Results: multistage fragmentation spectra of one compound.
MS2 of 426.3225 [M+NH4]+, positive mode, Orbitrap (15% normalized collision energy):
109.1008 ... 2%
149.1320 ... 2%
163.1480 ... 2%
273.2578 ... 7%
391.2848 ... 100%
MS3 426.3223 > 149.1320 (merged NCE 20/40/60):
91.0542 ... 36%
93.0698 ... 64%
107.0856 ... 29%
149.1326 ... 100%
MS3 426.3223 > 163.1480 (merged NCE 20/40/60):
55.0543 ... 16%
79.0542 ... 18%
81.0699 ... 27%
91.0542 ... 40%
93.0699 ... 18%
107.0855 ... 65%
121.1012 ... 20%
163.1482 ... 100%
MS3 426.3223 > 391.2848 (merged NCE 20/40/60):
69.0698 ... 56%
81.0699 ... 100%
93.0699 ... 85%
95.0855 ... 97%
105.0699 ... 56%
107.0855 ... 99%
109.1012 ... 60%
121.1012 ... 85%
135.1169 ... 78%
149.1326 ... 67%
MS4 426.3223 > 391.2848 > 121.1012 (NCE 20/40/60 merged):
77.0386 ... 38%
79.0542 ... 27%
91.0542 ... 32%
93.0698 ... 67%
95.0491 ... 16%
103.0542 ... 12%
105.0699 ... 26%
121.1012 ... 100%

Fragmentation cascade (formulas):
C24H44NO5+ -(C13H27NO5)-> C11H17+
C24H44NO5+ -(C12H25NO5)-> C12H19+
C24H44NO5+ -(H5NO)-> C24H39O4+ -(C15H26O4)-> C9H13+
{"formula": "C24H40O5", "class": "Lipids and lipid-like molecules > Prenol lipids > Diterpenoids", "smiles": "C=C1CCC2C(C)(C)C(O)CCC2(C)C1CCC(C)CCOC(=O)CCC(=O)O"}
